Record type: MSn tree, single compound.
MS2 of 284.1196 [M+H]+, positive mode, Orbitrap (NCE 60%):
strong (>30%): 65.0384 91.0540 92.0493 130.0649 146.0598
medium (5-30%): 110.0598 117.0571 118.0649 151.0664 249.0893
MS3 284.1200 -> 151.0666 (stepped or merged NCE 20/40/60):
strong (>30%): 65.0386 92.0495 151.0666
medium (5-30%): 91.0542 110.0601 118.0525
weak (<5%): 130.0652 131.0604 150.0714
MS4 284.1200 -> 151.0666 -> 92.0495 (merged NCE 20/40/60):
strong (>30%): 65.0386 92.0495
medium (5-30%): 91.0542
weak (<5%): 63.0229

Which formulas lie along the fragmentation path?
C16H15FN3O+ -(C8H7NO)-> C8H8FN2+ -(C2H2FN)-> C6H6N+
Q: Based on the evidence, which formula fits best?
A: C16H14FN3O
Q: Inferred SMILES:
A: Cc1ccccc1-n1c(CF)nc2ccc(N)cc2c1=O
Q: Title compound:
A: afloqualone
